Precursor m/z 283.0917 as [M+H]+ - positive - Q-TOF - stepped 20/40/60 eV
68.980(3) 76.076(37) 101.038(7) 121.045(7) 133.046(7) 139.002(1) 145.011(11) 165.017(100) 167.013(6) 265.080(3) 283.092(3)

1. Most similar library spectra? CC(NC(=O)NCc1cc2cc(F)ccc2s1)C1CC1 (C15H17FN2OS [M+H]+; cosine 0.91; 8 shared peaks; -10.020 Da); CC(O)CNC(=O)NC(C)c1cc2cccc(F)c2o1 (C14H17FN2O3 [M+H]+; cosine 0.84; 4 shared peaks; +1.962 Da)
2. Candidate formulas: C10H16F2N2O3S (-1.9 ppm), C13H15FN2O2S (+2.1 ppm), C10H14ClF3N4 (-5.3 ppm), C9H15FN2O7 (-6.8 ppm), C5H14ClF3N6O2 (+9.0 ppm); 35 CHNOPSFCl formulas within 10 ppm
3. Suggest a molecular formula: C13H15FN2O2S
4. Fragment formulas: 165.017 C9H6FS+, 145.011 C9H5S+, 76.076 C3H10NO+
5. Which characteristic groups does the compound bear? alcohol, urea, benzene ring, thiophene, aryl fluoride
6. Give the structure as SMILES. CC(O)CNC(=O)NCc1cc2cc(F)ccc2s1
7. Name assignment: 1-[(5-fluoro-1-benzothiophen-2-yl)methyl]-3-[(2R)-2-hydroxypropyl]urea
